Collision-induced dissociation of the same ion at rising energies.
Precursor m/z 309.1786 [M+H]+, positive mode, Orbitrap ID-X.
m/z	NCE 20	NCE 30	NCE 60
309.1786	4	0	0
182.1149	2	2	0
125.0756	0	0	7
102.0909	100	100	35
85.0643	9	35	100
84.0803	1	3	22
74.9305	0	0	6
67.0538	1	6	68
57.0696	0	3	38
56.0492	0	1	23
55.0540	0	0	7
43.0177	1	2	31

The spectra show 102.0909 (C5H12NO+) as the strongest signal at low energy, with 85.0643 (C5H9O+) taking its place at high energy.
{"fragments": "102.0909 C5H12NO+; 85.0643 C5H9O+; 84.0803 C5H10N+; 67.0538 C5H7+; 57.0696 C4H9+; 56.0492 C3H6N+; 43.0177 C2H3O+", "formula": "C14H23F3N2O2", "smiles": "O=C(NCC1CCCC(C(F)(F)F)C1)NCC1CCCO1"}
